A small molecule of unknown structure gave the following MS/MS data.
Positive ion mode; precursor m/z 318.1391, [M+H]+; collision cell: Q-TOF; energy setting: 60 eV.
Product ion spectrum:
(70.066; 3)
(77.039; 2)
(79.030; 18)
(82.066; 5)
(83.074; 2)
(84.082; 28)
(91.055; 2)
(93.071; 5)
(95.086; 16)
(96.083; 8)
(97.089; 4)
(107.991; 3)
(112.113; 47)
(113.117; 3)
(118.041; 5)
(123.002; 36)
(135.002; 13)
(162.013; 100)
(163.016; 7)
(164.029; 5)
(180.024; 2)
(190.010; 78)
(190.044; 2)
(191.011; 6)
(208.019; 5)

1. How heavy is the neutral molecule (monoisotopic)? 317.1310
2. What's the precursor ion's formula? C15H20N5OS+
3. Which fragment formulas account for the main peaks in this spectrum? 190.010 C8H4N3OS+, 162.013 C7H4N3S+, 123.002 C5H3N2S+, 112.113 C7H14N+, 84.082 C5H10N+
4. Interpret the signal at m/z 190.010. C8H4N3OS+
5. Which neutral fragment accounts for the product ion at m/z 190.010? C7H16N2
6. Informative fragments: 84.082 = tetrahydropyridinium (piperidine type)
7. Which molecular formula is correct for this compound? C15H19N5OS
8. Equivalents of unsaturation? 9
9. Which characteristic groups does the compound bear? amide, primary amine, piperidine, thiazole, pyrimidine
10. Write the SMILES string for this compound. CC(N)C1CCCCN1C(=O)c1csc(-c2ncccn2)n1
11. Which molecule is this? 1-{1-[2-(pyrimidin-2-yl)-1,3-thiazole-4-carbonyl]piperidin-2-yl}ethan-1-amine
